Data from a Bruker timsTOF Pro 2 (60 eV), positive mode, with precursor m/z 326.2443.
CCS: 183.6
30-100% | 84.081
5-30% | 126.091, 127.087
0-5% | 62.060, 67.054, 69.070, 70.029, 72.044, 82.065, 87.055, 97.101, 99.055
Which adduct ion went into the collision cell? [M+H]+. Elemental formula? C17H31N3O3. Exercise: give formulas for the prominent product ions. 127.087 C6H11N2O+, 126.091 C7H12NO+, 97.101 C7H13+, 87.055 C3H7N2O+, 84.081 C5H10N+. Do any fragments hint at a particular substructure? 84.081 = tetrahydropyridinium (piperidine type). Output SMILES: CC(=O)N1CCC(NC(=O)NCCOC2CCCCC2C)CC1. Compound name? 1-(1-acetylpiperidin-4-yl)-3-{2-[(2-methylcyclohexyl)oxy]ethyl}urea.
